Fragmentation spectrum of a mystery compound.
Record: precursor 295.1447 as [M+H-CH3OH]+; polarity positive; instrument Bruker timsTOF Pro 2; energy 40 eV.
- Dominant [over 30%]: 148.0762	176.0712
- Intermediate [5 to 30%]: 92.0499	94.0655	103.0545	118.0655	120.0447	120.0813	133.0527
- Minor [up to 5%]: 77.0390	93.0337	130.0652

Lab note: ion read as [M+H-CH3OH]+, so M = 295.1447 + 31.0189 = 326.1636 Da.
Note: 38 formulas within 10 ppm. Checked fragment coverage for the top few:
C16H23FN2O4 -1.7 ppm, 100%
C19H22N2O3 +1.8 ppm, 100%
C16H26N2O3S -8.5 ppm, 100%
Candidate C19H22N2O3 preferred (+1.8 ppm, RDBE 10); candidates such as C16H23FN2O4 achieve the same coverage only with more heteroatom kinds.
Fragment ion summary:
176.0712 C10H10NO2+, loss of C8H9N
148.0762 C9H10NO+, loss of C9H9NO
120.0813 C8H10N+, loss of C10H9NO2
120.0447 C7H6NO+, loss of C11H13NO
92.0499 C6H6N+, loss of C12H13NO2
Name: N-[3-(1-methoxyethyl)phenyl]-3-propanamidobenzamide; Formula: C19H22N2O3; SMILES: CCC(=O)Nc1cccc(C(=O)Nc2cccc(C(C)OC)c2)c1
